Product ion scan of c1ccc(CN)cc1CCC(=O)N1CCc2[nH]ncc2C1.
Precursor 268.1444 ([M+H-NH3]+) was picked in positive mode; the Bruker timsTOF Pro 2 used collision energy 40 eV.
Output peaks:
strong (>30%): 122.0718 [C6H8N3+]
medium (5-30%): 197.1089 [C13H13N2+] 145.0656 [C10H9O+] 119.0856 [C9H11+] 117.0700 [C9H9+] 115.0542 [C9H7+] 107.0607 [C6H7N2+] 105.0703 [C8H9+] 95.0604 [C5H7N2+]
weak (<5%): 183.0914 [C12H11N2+] 182.0848 91.0549 [C7H7+]
